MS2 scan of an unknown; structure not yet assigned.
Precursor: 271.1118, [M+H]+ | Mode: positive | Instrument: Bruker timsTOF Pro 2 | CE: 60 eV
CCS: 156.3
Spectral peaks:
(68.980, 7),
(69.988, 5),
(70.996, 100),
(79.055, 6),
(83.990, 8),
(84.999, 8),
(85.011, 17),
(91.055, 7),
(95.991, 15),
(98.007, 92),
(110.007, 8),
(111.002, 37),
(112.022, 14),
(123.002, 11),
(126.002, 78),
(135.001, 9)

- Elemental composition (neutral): C12H18N2O3S
- Structural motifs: amide; methoxy; morpholine; thiazole
- SMILES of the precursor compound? COCc1ncsc1C(=O)N1CCOCC1(C)C
